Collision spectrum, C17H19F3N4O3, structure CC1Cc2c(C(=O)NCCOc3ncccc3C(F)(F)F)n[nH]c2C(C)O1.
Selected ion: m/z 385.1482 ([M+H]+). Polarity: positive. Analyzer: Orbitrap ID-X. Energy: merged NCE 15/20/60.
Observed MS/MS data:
(222.1238 100),(178.0976 44),(134.0713 20)
(197.0921 12),(153.0658 7),(135.0553 6)
(45.0335 3)
